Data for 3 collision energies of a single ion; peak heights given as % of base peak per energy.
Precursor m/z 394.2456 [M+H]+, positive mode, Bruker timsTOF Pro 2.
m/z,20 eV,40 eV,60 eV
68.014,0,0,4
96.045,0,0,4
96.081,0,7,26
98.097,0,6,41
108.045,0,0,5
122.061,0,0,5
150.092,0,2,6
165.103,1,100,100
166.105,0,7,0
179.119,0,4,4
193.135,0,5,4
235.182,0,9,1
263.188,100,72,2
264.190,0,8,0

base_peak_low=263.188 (C14H23N4O+); base_peak_high=165.103 (C9H13N2O+)
1. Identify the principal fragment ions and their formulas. 263.188 C14H23N4O+, 165.103 C9H13N2O+, 98.097 C6H12N+, 96.081 C6H10N+
2. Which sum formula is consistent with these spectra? C19H31N5O4
3. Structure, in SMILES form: CC(C)CCn1cc(C(=O)N2CCCCC2COC(=O)N2CCOCC2)nn1
